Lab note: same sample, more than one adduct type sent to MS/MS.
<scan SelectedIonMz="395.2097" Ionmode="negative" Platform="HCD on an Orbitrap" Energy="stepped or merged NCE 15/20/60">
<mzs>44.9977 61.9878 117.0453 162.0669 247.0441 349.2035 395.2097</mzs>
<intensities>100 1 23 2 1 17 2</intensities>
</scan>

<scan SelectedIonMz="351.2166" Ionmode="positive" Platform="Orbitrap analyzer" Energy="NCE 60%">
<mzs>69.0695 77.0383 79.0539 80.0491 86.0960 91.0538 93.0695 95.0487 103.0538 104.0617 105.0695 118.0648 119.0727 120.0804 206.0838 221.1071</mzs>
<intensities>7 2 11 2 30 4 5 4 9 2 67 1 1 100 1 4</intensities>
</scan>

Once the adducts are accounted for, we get 350.2115 from 395.2097 as [M+HCOO]-; 350.2093 from 351.2166 as [M+H]+.
formula	C21H26N4O
fragments	from the [M+HCOO]- precursor, 349.2035 C21H25N4O-; 117.0453 C7H5N2-
smiles	CC(C)(C)C(N)C(=O)NCc1cccc(Cn2cnc3ccccc32)c1
